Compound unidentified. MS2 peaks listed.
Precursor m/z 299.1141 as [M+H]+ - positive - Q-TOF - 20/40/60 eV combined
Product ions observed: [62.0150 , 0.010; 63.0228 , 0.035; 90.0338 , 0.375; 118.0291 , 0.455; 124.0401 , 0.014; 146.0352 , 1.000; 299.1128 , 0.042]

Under [M+H]+, neutral M equals 299.1141 - 1.0073 = 298.1068 Da.
Taking C15H14N4O3 from the 38 candidates at 10 ppm (+0.8 ppm error, RDBE 11).
Fragment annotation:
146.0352 C7H4N3O+, loss of C8H11NO2
118.0291 C7H4NO+, loss of C8H11N3O2
90.0338 C6H4N+, loss of C9H11N3O3
This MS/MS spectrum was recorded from COc1ccc(NC(=O)c2ccc3[nH]nnc3c2)c(OC)c1, which has the formula C15H14N4O3.
